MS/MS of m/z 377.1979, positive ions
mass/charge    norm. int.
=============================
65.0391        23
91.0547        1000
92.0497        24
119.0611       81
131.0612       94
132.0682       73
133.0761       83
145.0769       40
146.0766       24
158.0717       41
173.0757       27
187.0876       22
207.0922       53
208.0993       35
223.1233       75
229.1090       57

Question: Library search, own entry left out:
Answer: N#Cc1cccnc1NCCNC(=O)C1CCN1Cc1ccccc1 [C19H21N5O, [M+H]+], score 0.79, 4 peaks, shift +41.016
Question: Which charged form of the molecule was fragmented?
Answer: [M+H]+
Question: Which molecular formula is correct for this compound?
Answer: C22H24N4O2
Question: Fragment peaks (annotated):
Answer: 229.1090 C12H13N4O+; 223.1233 C15H15N2+; 208.0993 C14H12N2+; 207.0922 C14H11N2+; 158.0717 C9H8N3+; 145.0769 C9H9N2+; 91.0547 C7H7+
Question: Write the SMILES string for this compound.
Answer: c1(CC)nc(CN2CC(C)C(=O)N(Cc3ccccc3)c3ccccc32)no1
Question: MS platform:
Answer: Bruker timsTOF Pro 2
Question: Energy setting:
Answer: 60 eV
Question: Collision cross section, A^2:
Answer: 182.5
